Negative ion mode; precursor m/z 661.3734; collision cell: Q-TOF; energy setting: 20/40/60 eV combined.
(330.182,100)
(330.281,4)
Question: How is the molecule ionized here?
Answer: [2M-H]-
Question: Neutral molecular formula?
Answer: C18H25N3O3
Question: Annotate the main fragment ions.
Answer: 330.182 C18H24N3O3-
